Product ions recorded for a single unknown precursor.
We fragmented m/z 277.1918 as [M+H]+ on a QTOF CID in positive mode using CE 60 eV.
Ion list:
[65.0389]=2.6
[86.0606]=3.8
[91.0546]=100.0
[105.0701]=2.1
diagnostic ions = 91.0546 = benzyl/tropylium
formula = C16H24N2O2
smiles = C1C(C(=O)NC)OCCN1CCCCc1ccccc1
